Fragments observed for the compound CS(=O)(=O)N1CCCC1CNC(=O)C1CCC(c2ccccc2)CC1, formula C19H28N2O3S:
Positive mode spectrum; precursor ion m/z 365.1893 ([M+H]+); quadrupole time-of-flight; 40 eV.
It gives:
m/z	intensidad	asignación
179.086	16
162.059	43	C6H12NO2S+
159.118	14	C12H15+
117.071	8	C9H9+
108.012	6	C2H6NO2S+
91.055	100	C7H7+
84.082	7	C5H10N+
81.071	14	C6H9+
Collision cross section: 193.3
